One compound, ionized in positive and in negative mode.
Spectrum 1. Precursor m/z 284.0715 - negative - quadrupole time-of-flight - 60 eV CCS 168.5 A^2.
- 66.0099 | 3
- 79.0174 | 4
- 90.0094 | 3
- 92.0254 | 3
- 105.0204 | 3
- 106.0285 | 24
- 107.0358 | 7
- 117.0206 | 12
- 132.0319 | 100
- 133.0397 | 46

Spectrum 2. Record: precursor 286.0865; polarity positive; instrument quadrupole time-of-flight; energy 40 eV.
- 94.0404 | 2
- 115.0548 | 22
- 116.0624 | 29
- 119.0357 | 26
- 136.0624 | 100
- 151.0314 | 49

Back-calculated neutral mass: 285.0788 from 284.0715 as [M-H]-; 285.0792 from 286.0865 as [M+H]+.
Formula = C14H12ClN5
Fragments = from the [M-H]- precursor, 133.0397 C5H3N5-, 132.0319 C5H2N5-, 117.0206 C5HN4-
Smiles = Clc1cccc2c1CCC2Nc1ncnc2nc[nH]c12
